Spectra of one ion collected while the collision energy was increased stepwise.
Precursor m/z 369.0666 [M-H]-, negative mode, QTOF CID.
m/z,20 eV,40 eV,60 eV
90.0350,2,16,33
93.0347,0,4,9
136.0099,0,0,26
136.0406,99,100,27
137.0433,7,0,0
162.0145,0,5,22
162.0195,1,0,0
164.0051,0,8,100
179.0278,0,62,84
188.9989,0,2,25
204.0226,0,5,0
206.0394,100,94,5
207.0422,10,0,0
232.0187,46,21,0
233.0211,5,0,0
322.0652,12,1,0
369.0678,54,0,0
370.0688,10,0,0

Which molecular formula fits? C17H14N4O4S
Any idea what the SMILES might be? CC(=O)Nc1ccc2nc(NC(=O)Cc3ccccc3[N+](=O)[O-])sc2c1
